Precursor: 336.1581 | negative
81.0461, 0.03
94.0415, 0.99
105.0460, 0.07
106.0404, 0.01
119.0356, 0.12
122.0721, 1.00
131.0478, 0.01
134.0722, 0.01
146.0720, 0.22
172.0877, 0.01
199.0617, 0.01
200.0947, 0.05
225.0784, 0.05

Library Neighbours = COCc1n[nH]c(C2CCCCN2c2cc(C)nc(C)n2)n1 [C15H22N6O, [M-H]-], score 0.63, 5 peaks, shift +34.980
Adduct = [M-H]-
Candidate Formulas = C17H19N7O (+0.8 ppm), C14H20FN7O2 (-2.6 ppm), C17H24FN3OS (+8.8 ppm); 38 CHNOPSFCl formulas within 10 ppm
Formula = C17H19N7O
Fragments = 225.0784 C12H9N4O-; 200.0947 C10H10N5-; 122.0721 C6H8N3-; 105.0460 C6H5N2-; 94.0415 C4H4N3-
Groups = amide; pyrazole; pyrimidine
Smiles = Cc1cc(C)nc(-n2cc(C(=O)Nc3ccnnc3)c(C(C)C)n2)n1
Instrument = Bruker timsTOF Pro 2
Collision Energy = 60 eV
Ccs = 192.3
